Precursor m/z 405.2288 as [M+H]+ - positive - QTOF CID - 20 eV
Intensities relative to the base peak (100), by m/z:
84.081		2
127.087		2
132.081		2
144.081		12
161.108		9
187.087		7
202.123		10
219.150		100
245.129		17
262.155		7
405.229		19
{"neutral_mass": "404.2212", "precursor_ion": "C24H29N4O2+", "formula": "C24H28N4O2", "groups": "amide, urea, benzene ring, indole, piperidine", "smiles": "O=C(NCCc1cc2ccccc2[nH]1)NC1CCCN(C(=O)Cc2ccccc2)C1"}
